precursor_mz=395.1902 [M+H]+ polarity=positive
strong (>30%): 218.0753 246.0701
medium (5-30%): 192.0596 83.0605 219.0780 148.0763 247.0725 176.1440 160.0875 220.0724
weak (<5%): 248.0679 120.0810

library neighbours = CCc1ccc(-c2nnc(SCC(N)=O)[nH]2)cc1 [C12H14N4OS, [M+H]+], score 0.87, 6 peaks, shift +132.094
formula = C22H26N4OS
smiles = CCC(C)c1ccccc1NC(=O)C(C)Sc1nnc(C)n1-c1ccccc1
name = N-[2-(butan-2-yl)phenyl]-2-[(5-methyl-4-phenyl-4H-1,2,4-triazol-3-yl)sulfanyl]propanamide
instrument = Bruker timsTOF Pro 2
collision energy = 40 eV
ccs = 200.5
